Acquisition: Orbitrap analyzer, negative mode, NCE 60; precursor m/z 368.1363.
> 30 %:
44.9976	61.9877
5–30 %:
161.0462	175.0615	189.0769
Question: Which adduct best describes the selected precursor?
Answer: [M+HCOO]-
Question: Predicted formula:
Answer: C17H17N5O2
Question: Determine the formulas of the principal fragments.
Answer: 161.0462 C7H5N4O-
Question: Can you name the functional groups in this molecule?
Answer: amide; benzene ring; imidazole; pyrimidine
Question: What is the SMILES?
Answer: O=C(Cn1cnc2nc3n(c2c1=O)CCC3)NCc1ccccc1
